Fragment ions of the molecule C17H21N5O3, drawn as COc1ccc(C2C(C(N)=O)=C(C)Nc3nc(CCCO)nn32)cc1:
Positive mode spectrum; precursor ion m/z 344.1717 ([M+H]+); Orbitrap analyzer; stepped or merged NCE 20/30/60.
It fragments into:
m/z: 344.1720; 327.1455; 309.1349; 236.1145; 202.0866; 185.0600; 169.0723; 167.0930; 157.0650; 151.0616; 149.0823; 141.0409
int: 43; 100; 22; 14; 6; 24; 5; 20; 5; 40; 53; 12
annotation: C17H22N5O3+; C17H19N4O3+; C17H17N4O2+; C10H14N5O2+; C12H12NO2+; C12H9O2+; -; -; C11H9O+; C6H7N4O+; C7H9N4+; -
